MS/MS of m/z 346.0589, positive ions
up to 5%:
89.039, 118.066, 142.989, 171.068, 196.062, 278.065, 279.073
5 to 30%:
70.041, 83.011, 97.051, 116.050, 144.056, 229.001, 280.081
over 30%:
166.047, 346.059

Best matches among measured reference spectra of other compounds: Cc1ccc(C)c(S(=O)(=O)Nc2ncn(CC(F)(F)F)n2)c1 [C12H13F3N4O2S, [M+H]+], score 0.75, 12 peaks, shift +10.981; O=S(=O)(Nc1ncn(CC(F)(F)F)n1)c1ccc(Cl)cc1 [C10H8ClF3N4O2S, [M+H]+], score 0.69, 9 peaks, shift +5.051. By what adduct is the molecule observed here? [M+H]+. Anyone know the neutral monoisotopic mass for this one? 345.0507. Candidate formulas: C12H16ClF3NO3P (+2.3 ppm), C12H10F3N5O2S (+2.6 ppm), C17H7N5O4 (+5.3 ppm), C14H8F5N3O2 (-5.9 ppm); 107 CHNOPSFCl formulas within 10 ppm. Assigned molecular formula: C12H10F3N5O2S. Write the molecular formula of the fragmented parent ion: C12H11F3N5O2S+. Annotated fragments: 229.001 C4H4F3N4O2S+, 97.051 C3H5N4+, 83.011 C2H2F3+, 70.041 C2H4N3+. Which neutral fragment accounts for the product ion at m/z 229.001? C8H7N. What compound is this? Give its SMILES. Cc1ccc(C#N)cc1S(=O)(=O)Nc1ncn(CC(F)(F)F)n1. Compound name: 5-cyano-2-methyl-N-[1-(2,2,2-trifluoroethyl)-1H-1,2,4-triazol-3-yl]benzene-1-sulfonamide. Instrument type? Bruker timsTOF Pro 2. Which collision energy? 20/40/60 eV combined. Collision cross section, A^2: 175.6.
